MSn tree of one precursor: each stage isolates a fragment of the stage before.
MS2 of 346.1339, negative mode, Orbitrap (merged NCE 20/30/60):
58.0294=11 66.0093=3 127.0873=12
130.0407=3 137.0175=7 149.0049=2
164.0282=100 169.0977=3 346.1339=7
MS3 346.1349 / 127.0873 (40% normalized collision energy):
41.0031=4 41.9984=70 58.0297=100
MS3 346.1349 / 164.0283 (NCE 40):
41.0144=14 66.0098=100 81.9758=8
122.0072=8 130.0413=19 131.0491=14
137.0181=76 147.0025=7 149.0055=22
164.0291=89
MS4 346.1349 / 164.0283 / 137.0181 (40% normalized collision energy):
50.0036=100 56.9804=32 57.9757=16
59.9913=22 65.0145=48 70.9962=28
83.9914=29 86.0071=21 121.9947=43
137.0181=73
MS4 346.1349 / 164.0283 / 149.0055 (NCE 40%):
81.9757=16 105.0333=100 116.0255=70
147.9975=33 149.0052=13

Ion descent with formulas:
C16H20N5O2S-, minus C10H9N3OS gives C6H11N2O-
C16H20N5O2S-, minus C9H14N2O2 gives C7H6N3S-, minus CHN gives C6H5N2S-
C16H20N5O2S-, minus C9H14N2O2 gives C7H6N3S-, minus CH3 gives C6H3N3S-
Question: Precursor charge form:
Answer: [M-H]-
Question: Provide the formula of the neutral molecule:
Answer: C16H21N5O2S
Question: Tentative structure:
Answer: CC(=O)N1CCN(C(=O)CCNc2ncnc3scc(C)c23)CC1
